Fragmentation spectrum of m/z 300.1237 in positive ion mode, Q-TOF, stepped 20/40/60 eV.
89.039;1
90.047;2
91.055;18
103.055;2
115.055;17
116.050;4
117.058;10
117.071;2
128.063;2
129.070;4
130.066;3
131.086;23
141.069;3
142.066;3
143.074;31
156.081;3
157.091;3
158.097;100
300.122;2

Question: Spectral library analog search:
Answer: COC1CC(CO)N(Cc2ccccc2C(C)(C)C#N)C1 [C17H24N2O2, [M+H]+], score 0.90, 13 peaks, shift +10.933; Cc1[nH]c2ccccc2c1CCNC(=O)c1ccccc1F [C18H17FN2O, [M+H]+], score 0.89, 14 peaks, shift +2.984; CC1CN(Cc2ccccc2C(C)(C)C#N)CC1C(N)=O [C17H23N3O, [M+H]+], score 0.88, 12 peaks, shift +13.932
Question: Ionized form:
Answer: [M+H]+
Question: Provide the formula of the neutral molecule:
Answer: C17H17NO4
Question: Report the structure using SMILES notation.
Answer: c1(=O)cc(CO)occ1OCc1ccccc1C(C)(C)C#N
Question: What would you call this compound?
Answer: 2-[2-({[6-(hydroxymethyl)-4-oxo-4H-pyran-3-yl]oxy}methyl)phenyl]-2-methylpropanenitrile
